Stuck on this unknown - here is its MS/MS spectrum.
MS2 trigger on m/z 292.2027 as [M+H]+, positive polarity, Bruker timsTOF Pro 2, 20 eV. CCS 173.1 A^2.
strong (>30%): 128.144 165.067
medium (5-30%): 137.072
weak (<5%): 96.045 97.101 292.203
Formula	C16H25N3O2
Smiles	Cc1nc(C)c(CC(=O)N(C)CC2CCCCC2)c(=O)[nH]1
